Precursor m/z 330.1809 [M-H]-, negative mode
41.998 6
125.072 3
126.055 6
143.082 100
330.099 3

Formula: C18H25N3O3
Precursor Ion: C18H24N3O3-
Fragments: 143.082 C6H11N2O2-, 126.055 C6H8NO2-, 41.998 CNO-
Diagnostic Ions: 41.998 = cyanate
Smiles: Cc1ccc2c(c1)C(NC(=O)NCC1CCC(C(N)=O)O1)C(C)C2
Instrument: Orbitrap ID-X
Collision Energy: NCE 30
